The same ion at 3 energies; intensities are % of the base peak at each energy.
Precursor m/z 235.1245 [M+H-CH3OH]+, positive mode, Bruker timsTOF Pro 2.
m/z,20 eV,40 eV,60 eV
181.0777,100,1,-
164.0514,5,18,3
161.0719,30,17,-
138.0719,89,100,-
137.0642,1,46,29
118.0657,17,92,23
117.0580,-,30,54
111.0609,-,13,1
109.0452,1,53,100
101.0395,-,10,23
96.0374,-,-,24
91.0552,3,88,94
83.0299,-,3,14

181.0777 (C9H10FN2O+) dominates at low energy and 109.0452 (C7H6F+) at high energy.
Which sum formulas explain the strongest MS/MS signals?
181.0777 C9H10FN2O+, 164.0514 C9H7FNO+, 161.0719 C9H9N2O+, 138.0719 C8H9FN+, 137.0642 C8H8FN+, 118.0657 C8H8N+, 111.0609 C7H8F+, 109.0452 C7H6F+
Based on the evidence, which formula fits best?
C14H19FN2O2
Predicted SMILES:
COCc1cc(CNC(=O)NCC2CC2)ccc1F
What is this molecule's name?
3-(cyclopropylmethyl)-1-{[4-fluoro-3-(methoxymethyl)phenyl]methyl}urea
